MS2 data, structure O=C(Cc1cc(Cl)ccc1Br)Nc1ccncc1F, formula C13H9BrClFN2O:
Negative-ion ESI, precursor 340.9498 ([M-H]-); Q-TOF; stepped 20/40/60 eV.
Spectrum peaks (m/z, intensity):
- Intense, above 30% of base peak: 202.9253, 78.9183 [Br-]
- Moderate, 5-30%: 228.9020
